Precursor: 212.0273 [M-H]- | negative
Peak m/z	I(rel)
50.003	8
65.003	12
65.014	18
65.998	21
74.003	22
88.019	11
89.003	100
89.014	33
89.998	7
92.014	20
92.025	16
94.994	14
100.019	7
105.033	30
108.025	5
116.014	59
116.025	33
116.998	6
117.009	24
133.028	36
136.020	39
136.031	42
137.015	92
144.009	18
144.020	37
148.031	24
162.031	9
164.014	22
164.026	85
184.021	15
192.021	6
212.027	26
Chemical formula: C8H5F2N3O2. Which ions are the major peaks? 192.021 C8H3FN3O2-; 164.026 C7H3FN3O-; 162.031 C7H4N3O2-; 148.031 C7H3FN3-; 144.020 C7H2N3O-; 133.028 C6H3N3O-; 116.025 C6H2N3-. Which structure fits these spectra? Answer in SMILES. O=C(O)c1cnc2ccnn2c1C(F)F. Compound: 7-(difluoromethyl)pyrazolo[1,5-a]pyrimidine-6-carboxylic acid. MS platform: Orbitrap ID-X. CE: 45% (normalized).
